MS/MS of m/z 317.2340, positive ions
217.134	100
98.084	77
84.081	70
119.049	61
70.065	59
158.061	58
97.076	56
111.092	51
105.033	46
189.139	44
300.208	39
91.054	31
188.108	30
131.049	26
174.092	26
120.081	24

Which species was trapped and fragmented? [M+H]+
What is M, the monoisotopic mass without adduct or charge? 316.2263
Suggest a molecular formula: C18H28N4O
Determine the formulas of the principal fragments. 217.134 C13H17N2O+; 158.061 C10H8NO+; 119.049 C8H7O+; 111.092 C6H11N2+; 98.084 C5H10N2+; 97.076 C5H9N2+; 84.081 C5H10N+; 70.065 C4H8N+
Which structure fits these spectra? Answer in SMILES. CN1CCN(Cc2ccc(C(=O)N3CCCC3CN)cc2)CC1
Chemical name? 1-(1-{4-[(4-methylpiperazin-1-yl)methyl]benzoyl}pyrrolidin-2-yl)methanamine
MS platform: Bruker timsTOF Pro 2
Which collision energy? 40 eV
Collision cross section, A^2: 191.8
